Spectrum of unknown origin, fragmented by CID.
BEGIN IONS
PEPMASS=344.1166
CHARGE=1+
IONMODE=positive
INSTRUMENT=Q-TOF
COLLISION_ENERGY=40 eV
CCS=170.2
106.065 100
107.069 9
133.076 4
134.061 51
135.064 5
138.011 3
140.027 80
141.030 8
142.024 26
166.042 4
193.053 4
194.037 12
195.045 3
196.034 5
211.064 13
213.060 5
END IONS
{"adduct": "[M+H]+", "formula": "C18H18ClN3O2", "name": "N-[1-(3-chlorophenyl)-2-oxopyrrolidin-3-yl]-3-(pyridin-4-yl)propanamide", "smiles": "O=C(CCc1ccncc1)NC1CCN(c2cccc(Cl)c2)C1=O"}
